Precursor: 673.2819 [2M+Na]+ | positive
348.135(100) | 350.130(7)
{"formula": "C15H23N3O3S", "instrument": "Bruker timsTOF Pro 2", "collision_energy": "60 eV", "ccs": "254.2"}
